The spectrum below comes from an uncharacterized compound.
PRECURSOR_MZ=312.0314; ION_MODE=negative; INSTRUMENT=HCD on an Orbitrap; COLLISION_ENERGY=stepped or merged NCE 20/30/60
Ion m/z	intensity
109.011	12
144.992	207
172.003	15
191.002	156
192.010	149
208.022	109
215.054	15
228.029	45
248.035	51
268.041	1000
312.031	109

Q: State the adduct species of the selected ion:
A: [M-H]-
Q: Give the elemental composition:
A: C14H10F3NO2S
Q: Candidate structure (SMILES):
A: c1(C(F)(F)F)ccc(Sc2ccccc2C(=O)O)c(N)c1
